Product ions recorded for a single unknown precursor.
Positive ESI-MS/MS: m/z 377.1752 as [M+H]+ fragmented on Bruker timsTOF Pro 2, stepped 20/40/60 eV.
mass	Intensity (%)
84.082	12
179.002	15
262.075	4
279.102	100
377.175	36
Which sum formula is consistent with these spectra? C19H25ClN4O2. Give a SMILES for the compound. CCC(CC)C(=O)N1CCC(NC(=O)c2n[nH]c3ccc(Cl)cc23)CC1. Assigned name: 5-chloro-N-[1-(2-ethylbutanoyl)piperidin-4-yl]-1H-indazole-3-carboxamide.
